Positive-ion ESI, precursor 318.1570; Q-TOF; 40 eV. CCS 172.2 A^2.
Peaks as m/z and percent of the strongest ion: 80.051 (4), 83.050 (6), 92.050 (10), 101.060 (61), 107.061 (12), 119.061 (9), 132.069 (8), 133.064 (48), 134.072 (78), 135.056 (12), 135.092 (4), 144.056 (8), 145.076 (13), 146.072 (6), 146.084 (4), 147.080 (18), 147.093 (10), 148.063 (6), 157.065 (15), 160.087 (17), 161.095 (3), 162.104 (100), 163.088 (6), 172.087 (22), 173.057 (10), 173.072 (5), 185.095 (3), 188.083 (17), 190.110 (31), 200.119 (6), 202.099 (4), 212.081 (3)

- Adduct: [M+H]+
- What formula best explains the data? C15H19N5O3
- Best-matching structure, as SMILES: c1ccc(NC(=O)C2OCCOC2C)c(-n2nnnc2CC)c1
